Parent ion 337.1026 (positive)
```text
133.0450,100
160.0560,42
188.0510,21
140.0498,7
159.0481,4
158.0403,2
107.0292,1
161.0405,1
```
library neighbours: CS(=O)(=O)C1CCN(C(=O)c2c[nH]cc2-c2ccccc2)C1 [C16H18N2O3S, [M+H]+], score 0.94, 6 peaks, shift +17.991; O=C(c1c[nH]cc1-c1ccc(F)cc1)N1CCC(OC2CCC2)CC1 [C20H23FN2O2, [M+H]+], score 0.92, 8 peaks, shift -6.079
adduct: [M+H]+
formula: C16H17FN2O3S
precursor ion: C16H18FN2O3S+
rdbe: 9
smiles: CCS(=O)(=O)C1CN(C(=O)c2c[nH]cc2-c2ccc(F)cc2)C1
name: 3-[3-(ethanesulfonyl)azetidine-1-carbonyl]-4-(4-fluorophenyl)-1H-pyrrole
instrument: Bruker timsTOF Pro 2
collision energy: 60 eV
ccs: 177.2
